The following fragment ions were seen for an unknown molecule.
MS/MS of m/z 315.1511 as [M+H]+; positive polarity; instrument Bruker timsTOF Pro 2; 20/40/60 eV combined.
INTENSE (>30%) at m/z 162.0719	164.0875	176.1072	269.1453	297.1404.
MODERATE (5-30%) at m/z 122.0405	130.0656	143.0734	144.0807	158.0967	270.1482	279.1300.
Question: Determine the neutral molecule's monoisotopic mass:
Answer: 314.1431
Question: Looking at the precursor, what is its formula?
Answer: C18H20FN2O2+
Question: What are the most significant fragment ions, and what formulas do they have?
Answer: 269.1453 C17H18FN2+, 176.1072 C11H14NO+, 164.0875 C10H11FN+
Question: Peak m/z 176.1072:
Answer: C11H14NO+
Question: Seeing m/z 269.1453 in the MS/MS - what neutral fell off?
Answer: CH2O2
Question: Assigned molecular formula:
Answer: C18H19FN2O2
Question: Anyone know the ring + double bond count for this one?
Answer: 10
Question: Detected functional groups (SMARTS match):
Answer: lactam, alcohol, aniline nitrogen, benzene ring, aryl fluoride
Question: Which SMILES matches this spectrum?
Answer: O=C1C(Nc2cccc(CO)c2)CCCN1c1cccc(F)c1
